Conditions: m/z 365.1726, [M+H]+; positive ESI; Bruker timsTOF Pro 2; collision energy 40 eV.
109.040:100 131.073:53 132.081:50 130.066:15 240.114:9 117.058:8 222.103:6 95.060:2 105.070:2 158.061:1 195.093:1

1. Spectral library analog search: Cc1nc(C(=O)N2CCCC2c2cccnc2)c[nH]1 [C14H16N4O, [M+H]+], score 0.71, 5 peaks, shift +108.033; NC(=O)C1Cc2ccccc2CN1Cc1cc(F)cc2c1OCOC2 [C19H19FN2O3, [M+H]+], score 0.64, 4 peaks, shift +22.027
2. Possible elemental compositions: C19H20N6O2 (+1.5 ppm), C16H26F6S (-1.7 ppm), C15H29Cl2F3N2 (-1.8 ppm), C18H33ClOS2 (-2.2 ppm), C17H25N4O3P (-3.0 ppm); 75 CHNOPSFCl formulas within 10 ppm
3. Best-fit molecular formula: C19H20N6O2
4. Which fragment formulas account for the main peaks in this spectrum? 132.081 C9H10N+; 131.073 C9H9N+; 109.040 C5H5N2O+
5. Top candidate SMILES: Cc1cc(C(=O)NCc2ccc3c(c2)CN(C(=O)c2cc(C)n[nH]2)C3)[nH]n1
